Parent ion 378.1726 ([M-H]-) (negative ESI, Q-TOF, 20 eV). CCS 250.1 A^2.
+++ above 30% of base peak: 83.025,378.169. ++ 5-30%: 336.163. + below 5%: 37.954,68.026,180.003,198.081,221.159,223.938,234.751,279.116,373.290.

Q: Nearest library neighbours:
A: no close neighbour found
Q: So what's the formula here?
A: C16H25N7O2S
Q: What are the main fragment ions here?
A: 336.163 C14H22N7OS-; 83.025 C3H3N2O-
Q: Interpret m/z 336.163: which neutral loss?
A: C2H2O
Q: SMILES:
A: Cc1nc(CN2CCN(CC(=O)Nc3nnc(C(C)(C)C)s3)CC2)no1
